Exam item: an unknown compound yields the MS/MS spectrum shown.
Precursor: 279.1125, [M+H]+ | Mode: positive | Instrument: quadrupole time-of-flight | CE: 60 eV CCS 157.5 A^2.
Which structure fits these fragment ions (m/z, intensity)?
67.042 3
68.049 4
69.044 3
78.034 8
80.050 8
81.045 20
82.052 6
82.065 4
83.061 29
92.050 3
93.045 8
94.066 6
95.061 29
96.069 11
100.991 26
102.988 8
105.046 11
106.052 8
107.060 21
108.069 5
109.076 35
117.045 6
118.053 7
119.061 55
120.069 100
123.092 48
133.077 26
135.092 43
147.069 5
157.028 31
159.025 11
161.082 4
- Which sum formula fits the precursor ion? C12H16ClN6+
- Based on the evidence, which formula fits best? C12H15ClN6
- Contained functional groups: aniline nitrogen, pyrrolidine, imidazole, pyrimidine, aryl chloride
- Resolved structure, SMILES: Cn1ccnc1C1CCN(c2ncnc(N)c2Cl)C1
